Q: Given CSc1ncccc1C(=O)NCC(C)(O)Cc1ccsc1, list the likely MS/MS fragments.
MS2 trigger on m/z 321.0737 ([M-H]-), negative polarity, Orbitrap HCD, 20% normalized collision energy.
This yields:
large (above 30% of base peak) | 223.0537 [C10H11N2O2S-],321.0728 [C15H17N2O2S2-],133.0400 [C7H5N2O-],175.0504 [C9H7N2O2-]
medium (5-30%) | 46.9956 [CH3S-]
small (below 5%) | 303.0620 [C15H15N2OS2-],97.0111 [C5H5S-],150.0011 [C7H4NOS-]
